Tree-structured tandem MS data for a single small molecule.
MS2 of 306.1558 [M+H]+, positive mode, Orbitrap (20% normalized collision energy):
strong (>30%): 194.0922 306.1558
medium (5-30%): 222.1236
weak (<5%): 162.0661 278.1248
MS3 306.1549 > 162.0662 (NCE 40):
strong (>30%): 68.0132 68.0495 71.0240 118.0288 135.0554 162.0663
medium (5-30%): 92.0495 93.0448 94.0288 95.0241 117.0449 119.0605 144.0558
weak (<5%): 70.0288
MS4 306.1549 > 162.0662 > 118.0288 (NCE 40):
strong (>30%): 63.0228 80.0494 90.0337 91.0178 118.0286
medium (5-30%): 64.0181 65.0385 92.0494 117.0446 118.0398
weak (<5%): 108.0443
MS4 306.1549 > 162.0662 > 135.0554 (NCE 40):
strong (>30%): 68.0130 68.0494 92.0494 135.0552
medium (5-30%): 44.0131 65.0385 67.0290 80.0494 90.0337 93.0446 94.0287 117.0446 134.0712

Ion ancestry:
C14H20N5O3+ -(C6H12N2O2)-> C8H8N3O+ -(CH4N2)-> C7H4NO+
C14H20N5O3+ -(C6H12N2O2)-> C8H8N3O+ -(CHN)-> C7H7N2O+
Elemental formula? C14H19N5O3. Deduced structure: CCOc1cc(N2CC(OC)CC2c2nnc(C)o2)ncn1.
